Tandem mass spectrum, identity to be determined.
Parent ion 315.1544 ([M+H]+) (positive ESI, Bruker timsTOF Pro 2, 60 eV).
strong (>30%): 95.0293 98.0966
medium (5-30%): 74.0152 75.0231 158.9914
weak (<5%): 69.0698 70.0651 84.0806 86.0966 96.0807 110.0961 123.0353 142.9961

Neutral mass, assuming [M+H]+: 315.1544 - 1.0073 = 314.1471 Da.
Taking C15H23FN2O2S from the 38 candidates at 10 ppm (+2.2 ppm error, RDBE 5).
Fragment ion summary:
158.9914 C6H4FO2S+, loss of C9H20N2
98.0966 C6H12N+, loss of C9H12FNO2S
95.0293 C6H4F+, loss of C9H20N2O2S
86.0966 C5H12N+, loss of C10H12FNO2S
75.0231 C6H3+, loss of C9H21FN2O2S
74.0152 C6H2+, loss of C9H22FN2O2S
70.0651 C4H8N+, loss of C11H16FNO2S
Substructure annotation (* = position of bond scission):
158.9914 *S(=O)(=O)c1ccc(F)cc1
98.0966 *CN1CCCCC1
95.0293 *c1ccc(F)cc1
86.0966 *N1CCCCC1
Annotated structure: 4-fluoro-N-[2-methyl-3-(piperidin-1-yl)propyl]benzene-1-sulfonamide (C15H23FN2O2S), CC(CNS(=O)(=O)c1ccc(F)cc1)CN1CCCCC1
